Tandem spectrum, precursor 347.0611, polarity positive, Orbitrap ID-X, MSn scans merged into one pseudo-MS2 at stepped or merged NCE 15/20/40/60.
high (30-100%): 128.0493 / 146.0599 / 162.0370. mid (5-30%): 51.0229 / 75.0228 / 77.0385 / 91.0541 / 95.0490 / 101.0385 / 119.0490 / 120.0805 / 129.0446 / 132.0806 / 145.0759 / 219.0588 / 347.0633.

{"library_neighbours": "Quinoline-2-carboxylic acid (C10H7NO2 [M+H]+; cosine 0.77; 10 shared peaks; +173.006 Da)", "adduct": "[M+H]+", "candidate_formulas": "C17H15ClN2O2S (-1.3 ppm), C15H9ClF2N6 (-2.0 ppm), C9H17Cl2FN6OS (-2.1 ppm), C10H17ClF5O3P (+4.1 ppm); 61 CHNOPSFCl formulas within 5 ppm", "formula": "C17H15ClN2O2S", "fragments": "219.0588 C11H11N2OS+; 162.0370 C9H8NS+; 120.0805 C8H10N+; 119.0490 C8H7O+; 95.0490 C6H7O+; 91.0541 C7H7+; 77.0385 C6H5+; 75.0228 C6H3+", "diagnostic_ions": "91.0541 = benzyl/tropylium; 77.0385 = phenyl", "smiles": "O=C(COc1ccccc1Cl)NC(=S)N1CCc2ccccc21"}
